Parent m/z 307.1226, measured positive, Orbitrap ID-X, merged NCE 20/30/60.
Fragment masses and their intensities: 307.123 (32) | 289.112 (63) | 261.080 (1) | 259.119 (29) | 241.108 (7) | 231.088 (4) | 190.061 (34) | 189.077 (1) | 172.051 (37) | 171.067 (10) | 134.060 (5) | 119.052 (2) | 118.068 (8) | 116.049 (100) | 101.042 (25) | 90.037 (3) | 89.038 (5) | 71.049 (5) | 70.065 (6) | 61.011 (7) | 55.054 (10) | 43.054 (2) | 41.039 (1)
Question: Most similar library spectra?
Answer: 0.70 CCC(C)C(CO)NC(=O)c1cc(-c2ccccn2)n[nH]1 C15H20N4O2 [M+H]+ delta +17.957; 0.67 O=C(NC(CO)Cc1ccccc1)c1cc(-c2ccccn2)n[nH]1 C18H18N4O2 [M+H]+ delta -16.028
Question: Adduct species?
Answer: [M+H]+
Question: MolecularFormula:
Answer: C14H18N4O2S
Question: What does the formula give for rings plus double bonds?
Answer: 8
Question: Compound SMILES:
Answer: c1ccc(-c2cc(C(=O)NC(CO)CCSC)[nH]n2)nc1
